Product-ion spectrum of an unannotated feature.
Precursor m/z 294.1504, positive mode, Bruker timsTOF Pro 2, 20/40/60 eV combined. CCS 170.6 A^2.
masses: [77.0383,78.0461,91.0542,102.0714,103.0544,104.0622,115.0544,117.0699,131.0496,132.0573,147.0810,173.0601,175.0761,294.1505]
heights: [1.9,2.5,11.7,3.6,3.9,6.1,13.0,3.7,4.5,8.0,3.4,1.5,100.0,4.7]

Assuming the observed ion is [M+H]+, M is 294.1504 - 1.0073 = 293.1431 Da.
formula_candidates=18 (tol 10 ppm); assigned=C16H20FNO3; error=+1.4 ppm; rdbe=7
Sub-formulas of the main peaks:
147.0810 C10H11O+, loss of C6H10FNO2
132.0573 C9H8O+, loss of C7H13FNO2
131.0496 C9H7O+, loss of C7H14FNO2
117.0699 C9H9+, loss of C7H12FNO3
115.0544 C9H7+, loss of C7H14FNO3
104.0622 C8H8+, loss of C8H13FNO3
103.0544 C8H7+, loss of C8H14FNO3
102.0714 C5H9FN+, loss of C11H12O3
91.0542 C7H7+, loss of C9H14FNO3; benzyl/tropylium
Each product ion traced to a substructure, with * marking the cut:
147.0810 *c1ccc(OC)c(C2CC2)c1
132.0573 *Oc1ccc(*)cc1C1CC1
131.0496 *Oc1ccc(*)cc1C1CC1
117.0699 *c1ccc(*)c(C2CC2)c1
Verdict: [(2S,4S)-1-(3-cyclopropyl-4-methoxybenzoyl)-4-fluoropyrrolidin-2-yl]methanol, formula C16H20FNO3, SMILES COc1ccc(C(=O)N2CC(F)CC2CO)cc1C1CC1.
